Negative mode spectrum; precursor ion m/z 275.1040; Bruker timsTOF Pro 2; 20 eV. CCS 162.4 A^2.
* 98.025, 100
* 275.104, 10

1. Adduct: [M-H]-
2. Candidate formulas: C6H18ClFN6O3 (-0.1 ppm), C14H16N2O4 (+1.0 ppm), C9H19F3N2O2S (-2.4 ppm); 24 CHNOPSFCl formulas within 10 ppm
3. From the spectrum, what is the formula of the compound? C14H16N2O4
4. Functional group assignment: amide, imide, methoxy, benzene ring
5. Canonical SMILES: COc1cccc(NC(=O)CCN2C(=O)CCC2=O)c1
6. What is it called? 3-(2,5-dioxopyrrolidin-1-yl)-N-(3-methoxyphenyl)propanamide
